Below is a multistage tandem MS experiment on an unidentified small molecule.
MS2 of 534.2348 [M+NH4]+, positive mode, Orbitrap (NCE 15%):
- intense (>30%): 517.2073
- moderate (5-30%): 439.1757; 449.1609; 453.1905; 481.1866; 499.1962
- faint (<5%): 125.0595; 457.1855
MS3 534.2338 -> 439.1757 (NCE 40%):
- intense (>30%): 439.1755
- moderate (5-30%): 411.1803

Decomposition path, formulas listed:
C27H36NO10+ -(C2H9NO3)-> C25H27O7+
Formula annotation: C27H32O10. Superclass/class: Lipids and lipid-like molecules > Fatty Acyls > Eicosanoids. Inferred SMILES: COC(=O)C(O)C1C2(C)CC3(O)C(C(=O)C2O)C24OC25CC(=O)OC(c2ccoc2)C5(C)CCC4C13C.
